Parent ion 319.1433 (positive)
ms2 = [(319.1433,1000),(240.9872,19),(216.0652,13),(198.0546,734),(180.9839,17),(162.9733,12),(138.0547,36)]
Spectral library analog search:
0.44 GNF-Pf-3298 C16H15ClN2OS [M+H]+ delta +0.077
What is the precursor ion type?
[M+H]+
Q: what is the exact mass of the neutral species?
318.1368
From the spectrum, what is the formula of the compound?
C20H18N2O2
Structure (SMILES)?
Cc1ccc(NC(=O)c2cccc(Oc3ccccn3)c2)cc1C
Instrument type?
Orbitrap ID-X
Energy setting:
NCE 15
